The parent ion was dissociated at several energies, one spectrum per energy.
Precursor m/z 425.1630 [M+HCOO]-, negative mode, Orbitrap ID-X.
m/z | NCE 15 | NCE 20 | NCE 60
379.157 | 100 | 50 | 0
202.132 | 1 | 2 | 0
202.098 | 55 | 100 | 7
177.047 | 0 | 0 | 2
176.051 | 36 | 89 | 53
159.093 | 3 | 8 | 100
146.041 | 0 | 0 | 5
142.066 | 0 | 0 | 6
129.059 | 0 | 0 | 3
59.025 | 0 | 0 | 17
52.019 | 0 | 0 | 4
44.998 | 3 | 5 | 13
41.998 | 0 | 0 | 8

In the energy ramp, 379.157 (C21H20FN4O2-) starts as the base peak and 159.093 (C10H11N2-) ends as it.
FRAGMENTS: 379.157 C21H20FN4O2-, 202.098 C11H12N3O-, 159.093 C10H11N2-, 59.025 CH3N2O-
FORMULA: C21H21FN4O2
SMILES: O=C(NCCc1c[nH]c2ccccc12)NC1CC(=O)N(c2ccc(F)cc2)C1
